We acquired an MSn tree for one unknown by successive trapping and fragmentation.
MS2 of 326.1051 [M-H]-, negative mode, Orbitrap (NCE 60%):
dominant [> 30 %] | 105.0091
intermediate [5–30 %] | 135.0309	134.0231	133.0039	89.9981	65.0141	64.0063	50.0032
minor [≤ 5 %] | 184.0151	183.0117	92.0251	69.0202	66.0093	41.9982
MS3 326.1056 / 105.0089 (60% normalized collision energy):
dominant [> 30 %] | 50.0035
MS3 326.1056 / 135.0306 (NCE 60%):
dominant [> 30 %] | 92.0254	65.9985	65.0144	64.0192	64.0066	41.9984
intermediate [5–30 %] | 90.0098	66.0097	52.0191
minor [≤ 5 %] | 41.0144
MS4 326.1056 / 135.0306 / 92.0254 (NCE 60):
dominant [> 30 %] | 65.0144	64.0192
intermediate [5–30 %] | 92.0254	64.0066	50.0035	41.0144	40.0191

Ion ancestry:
C16H13FN5O2-, minus C11H10FNO gives C5H3N4O-, minus CHNO gives C4H2N3-
Which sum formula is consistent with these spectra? C16H14FN5O2. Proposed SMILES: O=C(c1[nH]nc2nc[nH]c(=O)c12)N(Cc1ccccc1F)C1CC1.
